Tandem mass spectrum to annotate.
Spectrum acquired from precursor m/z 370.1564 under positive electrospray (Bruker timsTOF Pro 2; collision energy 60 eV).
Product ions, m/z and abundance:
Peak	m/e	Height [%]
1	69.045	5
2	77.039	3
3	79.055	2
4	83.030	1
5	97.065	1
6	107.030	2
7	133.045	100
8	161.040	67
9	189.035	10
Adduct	[M+H]+
Formula	C20H20FN3O3
Smiles	O=C(NC1CC(Cn2ccnc2)CC1O)c1cc(F)ccc1-c1ccoc1
